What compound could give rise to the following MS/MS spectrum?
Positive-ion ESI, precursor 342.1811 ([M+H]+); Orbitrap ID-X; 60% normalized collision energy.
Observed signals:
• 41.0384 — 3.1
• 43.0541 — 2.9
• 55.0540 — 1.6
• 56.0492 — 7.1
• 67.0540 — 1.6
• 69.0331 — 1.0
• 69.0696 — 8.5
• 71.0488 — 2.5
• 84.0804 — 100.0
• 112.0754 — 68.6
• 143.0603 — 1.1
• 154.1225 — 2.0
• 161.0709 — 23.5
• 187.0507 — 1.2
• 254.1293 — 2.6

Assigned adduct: [M+H]+. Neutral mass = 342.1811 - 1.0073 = 341.1738 Da.
Considering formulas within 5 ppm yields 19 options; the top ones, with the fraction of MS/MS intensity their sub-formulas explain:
C19H23N3O3 -0.3 ppm, 100%
C14H24ClN7O +2.2 ppm, 100%
C12H23N9OS -2.4 ppm, 99%
Tied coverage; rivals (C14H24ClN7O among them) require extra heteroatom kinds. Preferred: C19H23N3O3, -0.3 ppm, RDBE 10.
Annotated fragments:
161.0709 C9H9N2O+, loss of C10H15NO2
112.0754 C6H10NO+, loss of C13H14N2O2
84.0804 C5H10N+, loss of C14H14N2O3; tetrahydropyridinium (piperidine type)
69.0696 C5H9+, loss of C14H15N3O3
56.0492 C3H6N+, loss of C16H18N2O3
41.0384 C3H5+, loss of C16H19N3O3
Putative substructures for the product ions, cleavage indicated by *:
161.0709 *Nc1cccc2c(=O)[nH]ccc12
84.0804 *C1CCCN(*)C1
Structure: CCCC(=O)N1CCCC(C(=O)Nc2cccc3c(=O)[nH]ccc23)C1 (C19H23N3O3).
